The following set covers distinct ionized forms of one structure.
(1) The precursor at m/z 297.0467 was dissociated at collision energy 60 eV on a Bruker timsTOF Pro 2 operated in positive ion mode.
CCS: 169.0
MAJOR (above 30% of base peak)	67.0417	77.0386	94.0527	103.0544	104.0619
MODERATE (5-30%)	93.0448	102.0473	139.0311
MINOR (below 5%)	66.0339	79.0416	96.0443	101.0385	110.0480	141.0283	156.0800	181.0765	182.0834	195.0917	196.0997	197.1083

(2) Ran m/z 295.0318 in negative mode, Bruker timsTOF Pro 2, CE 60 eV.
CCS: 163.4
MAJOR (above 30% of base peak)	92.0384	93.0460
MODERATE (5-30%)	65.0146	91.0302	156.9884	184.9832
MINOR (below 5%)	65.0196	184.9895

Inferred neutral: 296.0394 from 297.0467 as [M+H]+; 296.0391 from 295.0318 as [M-H]-
formula: C13H13ClN2O2S
fragments: from the [M+H]+ precursor, 104.0619 C8H8+, 103.0544 C8H7+, 94.0527 C5H6N2+, 93.0448 C5H5N2+, 77.0386 C6H5+
smiles: Cc1cc(S(=O)(=O)Nc2ccncc2)c(C)cc1Cl
name: 4-chloro-2,5-dimethyl-N-(pyridin-4-yl)benzene-1-sulfonamide
